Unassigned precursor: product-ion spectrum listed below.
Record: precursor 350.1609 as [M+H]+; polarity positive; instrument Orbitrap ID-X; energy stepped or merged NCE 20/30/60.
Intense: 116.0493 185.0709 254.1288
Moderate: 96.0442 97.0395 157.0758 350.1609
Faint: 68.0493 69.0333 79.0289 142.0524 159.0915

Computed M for [M+H]+: 350.1609 - 1.0073 = 349.1536
We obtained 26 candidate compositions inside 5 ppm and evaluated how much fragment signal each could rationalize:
C19H19N5O2 -0.7 ppm, 100%
C10H21FN9O2P -1.0 ppm, 97%
C14H20ClN9 +1.7 ppm, 90%
C16H20FN5O3 -4.0 ppm, 100%
Parsimony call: C19H19N5O2 (-0.7 ppm, RDBE 13) beats C16H20FN5O3, which covers the fragments equally but needs more heteroatom kinds.
Product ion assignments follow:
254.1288 C15H16N3O+, loss of C4H4N2O
185.0709 C11H9N2O+, loss of C8H11N3O
157.0758 C10H9N2+, loss of C9H11N3O2
97.0395 C4H5N2O+, loss of C15H15N3O
96.0442 C5H6NO+, loss of C14H14N4O
Suggested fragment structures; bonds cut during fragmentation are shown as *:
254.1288 *C1CCN(C(=O)c2cc(-c3ccccc3)nn2C)C1
185.0709 *C(=O)c1cc(-c2ccccc2)nn1C
157.0758 *c1cc(-c2ccccc2)nn1C
97.0395 *Oc1ccncn1
Hence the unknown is Cn1nc(-c2ccccc2)cc1C(=O)N1CCC(Oc2ccncn2)C1, corresponding to C19H19N5O2.
